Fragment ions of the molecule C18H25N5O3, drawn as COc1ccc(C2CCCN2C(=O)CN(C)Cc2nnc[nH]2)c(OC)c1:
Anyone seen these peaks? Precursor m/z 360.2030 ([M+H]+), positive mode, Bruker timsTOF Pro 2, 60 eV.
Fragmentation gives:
191.1073	2
161.0604	3
151.0757	4
125.0828	100
121.0656	7
82.0409	93
CCS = 184.9
